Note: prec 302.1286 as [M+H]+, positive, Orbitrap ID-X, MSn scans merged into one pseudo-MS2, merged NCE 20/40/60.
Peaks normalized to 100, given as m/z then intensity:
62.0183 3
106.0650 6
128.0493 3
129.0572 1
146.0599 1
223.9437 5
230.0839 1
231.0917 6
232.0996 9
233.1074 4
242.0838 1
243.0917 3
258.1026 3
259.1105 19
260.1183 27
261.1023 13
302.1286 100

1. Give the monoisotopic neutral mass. 301.1215
2. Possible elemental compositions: C19H15N3O (-0.6 ppm), C9H21F2N5S2 (+2.3 ppm), C10H21ClFN3O4 (+2.9 ppm), C14H15F4N3 (+3.7 ppm), C16H16FN3O2 (-4.4 ppm); 18 CHNOPSFCl formulas within 5 ppm
3. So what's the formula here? C19H15N3O
4. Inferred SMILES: CC(=O)Nc1ccc(-c2cn3ccc4ccccc4c3n2)cc1
